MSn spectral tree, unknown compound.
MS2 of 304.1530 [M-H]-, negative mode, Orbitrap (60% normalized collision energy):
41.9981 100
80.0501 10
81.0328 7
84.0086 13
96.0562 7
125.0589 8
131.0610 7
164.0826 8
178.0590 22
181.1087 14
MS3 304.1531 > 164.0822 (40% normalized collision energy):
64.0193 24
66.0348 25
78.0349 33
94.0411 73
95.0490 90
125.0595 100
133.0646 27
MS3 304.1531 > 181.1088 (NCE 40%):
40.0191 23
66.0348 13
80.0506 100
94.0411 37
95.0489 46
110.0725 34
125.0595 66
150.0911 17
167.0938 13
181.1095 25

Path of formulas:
C13H18N7O2- -(C5H8N4O)-> C8H10N3O-
C13H18N7O2- -(C5H5N3O)-> C8H13N4O-
What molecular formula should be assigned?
C13H19N7O2
Structure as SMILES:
COCc1nc2n(n1)CC(NC(=O)Nc1cnn(C)c1)CC2
